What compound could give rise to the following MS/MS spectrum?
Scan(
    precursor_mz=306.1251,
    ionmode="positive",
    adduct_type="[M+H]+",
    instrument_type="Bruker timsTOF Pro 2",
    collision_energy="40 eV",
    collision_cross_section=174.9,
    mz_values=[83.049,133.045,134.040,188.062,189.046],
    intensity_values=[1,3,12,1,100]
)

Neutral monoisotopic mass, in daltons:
305.1176
Calculated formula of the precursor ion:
C15H17FN3O3+
Which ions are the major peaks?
189.046 C10H6FN2O+
What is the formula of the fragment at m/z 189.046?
C10H6FN2O+
Which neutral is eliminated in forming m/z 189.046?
C5H11NO2
Molecular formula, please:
C15H16FN3O3
DBE:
9
What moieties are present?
amide, alcohol, benzene ring, pyrazole, aryl fluoride
Predicted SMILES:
O=C(NC1CC(O)C(O)C1)c1cc(-c2ccccc2F)n[nH]1
